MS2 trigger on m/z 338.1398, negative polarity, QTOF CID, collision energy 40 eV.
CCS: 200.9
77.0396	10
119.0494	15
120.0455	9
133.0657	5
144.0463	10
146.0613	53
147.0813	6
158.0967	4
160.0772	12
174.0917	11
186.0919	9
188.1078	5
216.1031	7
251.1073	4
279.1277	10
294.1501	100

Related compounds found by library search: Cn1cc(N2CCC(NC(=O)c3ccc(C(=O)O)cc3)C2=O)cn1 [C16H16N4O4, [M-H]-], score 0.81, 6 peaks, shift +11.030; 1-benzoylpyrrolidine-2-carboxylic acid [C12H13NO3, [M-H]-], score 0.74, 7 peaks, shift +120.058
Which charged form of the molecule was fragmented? [M-H]-
Mass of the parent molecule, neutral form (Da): 339.1471
Determine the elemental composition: C20H21NO4
Give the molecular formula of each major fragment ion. 294.1501 C19H20NO2-, 174.0917 C11H12NO-, 160.0772 C10H10NO-, 146.0613 C9H8NO-, 119.0494 C8H7O-
Inferred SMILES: c1(C(=O)N2CCC(c3cccc(OC)c3)CC2)ccc(C(=O)O)cc1
